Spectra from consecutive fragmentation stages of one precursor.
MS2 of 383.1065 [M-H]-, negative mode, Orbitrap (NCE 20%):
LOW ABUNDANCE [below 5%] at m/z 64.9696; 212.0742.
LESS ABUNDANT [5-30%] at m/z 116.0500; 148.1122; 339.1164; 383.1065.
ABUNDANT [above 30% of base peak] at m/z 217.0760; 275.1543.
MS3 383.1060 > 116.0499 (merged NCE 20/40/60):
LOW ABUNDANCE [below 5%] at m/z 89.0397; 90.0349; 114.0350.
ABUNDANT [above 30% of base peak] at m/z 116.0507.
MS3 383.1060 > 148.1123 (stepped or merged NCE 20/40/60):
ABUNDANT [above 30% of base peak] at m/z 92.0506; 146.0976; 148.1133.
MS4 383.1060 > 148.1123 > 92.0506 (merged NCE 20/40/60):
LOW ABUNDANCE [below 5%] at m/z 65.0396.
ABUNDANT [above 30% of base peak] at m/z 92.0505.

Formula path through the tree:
C20H19N2O4S- -(C12H13NO4S)-> C8H6N-
C20H19N2O4S- -(C10H5NO4S)-> C10H14N- -(C4H8)-> C6H6N-
What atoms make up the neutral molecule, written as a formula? C20H20N2O4S. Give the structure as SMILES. CCCCN(c1ccccc1C(=O)O)S(=O)(=O)c1cccc2cccnc12. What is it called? 2-[butyl(quinolin-8-ylsulfonyl)amino]benzoic acid.
